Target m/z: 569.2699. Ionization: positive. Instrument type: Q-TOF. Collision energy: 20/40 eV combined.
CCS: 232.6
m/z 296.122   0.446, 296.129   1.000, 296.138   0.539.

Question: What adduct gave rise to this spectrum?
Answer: [2M+Na]+
Question: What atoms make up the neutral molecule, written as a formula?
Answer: C13H23NO3S
Question: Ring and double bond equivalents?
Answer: 3
